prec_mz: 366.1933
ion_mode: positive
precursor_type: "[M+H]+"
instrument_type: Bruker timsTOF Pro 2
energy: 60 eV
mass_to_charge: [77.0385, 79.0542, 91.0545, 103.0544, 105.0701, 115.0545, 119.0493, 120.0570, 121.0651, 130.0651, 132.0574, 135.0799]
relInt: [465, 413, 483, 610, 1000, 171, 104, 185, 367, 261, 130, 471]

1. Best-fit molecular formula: C20H23N5O2
2. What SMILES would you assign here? COc1ccc(CCNC(=O)Cn2nnc(Cc3ccc(C)cc3)n2)cc1
